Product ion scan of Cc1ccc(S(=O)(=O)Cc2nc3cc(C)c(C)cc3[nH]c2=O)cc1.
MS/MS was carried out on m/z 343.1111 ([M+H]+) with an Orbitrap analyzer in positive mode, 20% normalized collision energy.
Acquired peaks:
30-100%	187.0867 188.0945 343.1118
5-30%	139.0210
